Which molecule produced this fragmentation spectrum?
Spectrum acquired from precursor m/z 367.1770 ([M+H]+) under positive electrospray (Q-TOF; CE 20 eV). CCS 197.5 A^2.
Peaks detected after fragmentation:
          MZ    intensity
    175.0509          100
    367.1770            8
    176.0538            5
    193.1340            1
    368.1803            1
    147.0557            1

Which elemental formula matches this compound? C20H22N4O3. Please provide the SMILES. COc1cccc(N2CCN(C(=O)c3ccc4[nH]c(=O)n(C)c4c3)CC2)c1.
